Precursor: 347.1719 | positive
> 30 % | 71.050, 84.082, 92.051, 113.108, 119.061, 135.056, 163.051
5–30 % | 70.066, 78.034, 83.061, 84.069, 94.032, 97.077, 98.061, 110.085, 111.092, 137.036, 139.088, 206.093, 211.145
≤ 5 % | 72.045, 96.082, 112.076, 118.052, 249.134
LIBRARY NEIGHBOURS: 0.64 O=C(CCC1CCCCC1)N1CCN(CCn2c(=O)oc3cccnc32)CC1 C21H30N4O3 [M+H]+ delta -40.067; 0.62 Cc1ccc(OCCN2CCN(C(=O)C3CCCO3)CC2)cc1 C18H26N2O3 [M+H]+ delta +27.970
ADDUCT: [M+H]+
FORMULA: C17H22N4O4
FRAGMENTS: 163.051 C8H7N2O2+; 119.061 C7H7N2+; 113.108 C6H13N2+; 84.082 C5H10N+; 71.050 C4H7O+
SMILES: O=C(C1CCCO1)N1CCN(CCn2c(=O)oc3cccnc32)CC1
INSTRUMENT: Bruker timsTOF Pro 2
COLLISION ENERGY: 60 eV
CCS: 182.8
